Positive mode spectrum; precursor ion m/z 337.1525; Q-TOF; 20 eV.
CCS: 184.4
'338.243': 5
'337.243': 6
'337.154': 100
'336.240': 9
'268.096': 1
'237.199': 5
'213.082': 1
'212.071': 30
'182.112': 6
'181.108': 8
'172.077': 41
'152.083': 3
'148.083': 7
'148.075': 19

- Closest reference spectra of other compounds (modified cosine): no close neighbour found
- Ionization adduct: [M+Na]+
- Formulas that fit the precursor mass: C18H22N2O3 (+0.8 ppm), C11H28ClN4O2P (-1.8 ppm), C15H23FN2O4 (-2.9 ppm), C11H19FN8O2 (+5.7 ppm), C16H19FN6 (-7.1 ppm); 37 CHNOPSFCl formulas within 10 ppm
- Suggest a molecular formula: C18H22N2O3
- Main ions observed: 172.077 C11H10NO+
- Write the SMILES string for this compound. C(=O)(c1cn(CC)c2ccccc12)N(CC(C)C(=O)O)C1CC1
